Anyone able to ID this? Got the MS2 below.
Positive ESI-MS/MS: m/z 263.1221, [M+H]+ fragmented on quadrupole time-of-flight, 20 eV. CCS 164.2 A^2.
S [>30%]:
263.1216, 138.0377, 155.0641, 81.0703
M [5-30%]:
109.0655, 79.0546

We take [M+H]+, so the intact neutral weighs 263.1221 - 1.0073 = 262.1148 Da.
Mass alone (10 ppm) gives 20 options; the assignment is C14H18N2OS, error +3.2 ppm, RDBE 7.
Diagnostic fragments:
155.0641 C7H11N2S+, loss of C7H8O
138.0377 C7H8NS+, loss of C7H11NO
109.0655 C7H9O+, loss of C7H10N2S
81.0703 C6H9+, loss of C8H10N2OS
79.0546 C6H7+, loss of C8H12N2OS
Everything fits O=C(NCc1nc(C2CC2)cs1)C1CC1C1CC1, a C14H18N2OS molecule.
